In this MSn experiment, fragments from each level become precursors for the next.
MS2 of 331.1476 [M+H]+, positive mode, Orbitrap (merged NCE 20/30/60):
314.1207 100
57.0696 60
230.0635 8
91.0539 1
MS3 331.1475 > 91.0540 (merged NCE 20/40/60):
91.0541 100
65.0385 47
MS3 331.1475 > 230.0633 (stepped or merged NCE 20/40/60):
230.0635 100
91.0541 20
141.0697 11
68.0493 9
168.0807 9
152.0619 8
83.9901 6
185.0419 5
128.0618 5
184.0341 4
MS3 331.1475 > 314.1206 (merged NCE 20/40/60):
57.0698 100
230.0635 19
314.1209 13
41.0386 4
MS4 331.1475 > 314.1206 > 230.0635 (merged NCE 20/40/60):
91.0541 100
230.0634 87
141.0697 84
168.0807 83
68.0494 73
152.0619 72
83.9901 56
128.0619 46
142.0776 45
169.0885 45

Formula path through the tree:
C18H23N2O2S+ -(C11H16N2O2S)-> C7H7+
C18H23N2O2S+ -(C5H11NO)-> C13H12NOS+
C18H23N2O2S+ -(H3N)-> C18H20NO2S+ -(C5H8O)-> C13H12NOS+
Question: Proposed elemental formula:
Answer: C18H22N2O2S
Question: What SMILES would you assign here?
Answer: Cc1c(Cc2ccccc2)sc(NC(=O)C(C)(C)C)c1C(N)=O
